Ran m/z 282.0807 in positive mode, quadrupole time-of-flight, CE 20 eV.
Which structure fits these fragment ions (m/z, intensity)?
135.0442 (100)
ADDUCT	[M+H-H2O]+
FORMULA	C13H17NO5S
FRAGMENTS	135.0442 C8H7O2+
SMILES	CC1(O)CCN(S(=O)(=O)c2ccc3c(c2)OCCO3)C1
NAME	1-(2,3-dihydro-1,4-benzodioxine-6-sulfonyl)-3-methylpyrrolidin-3-ol
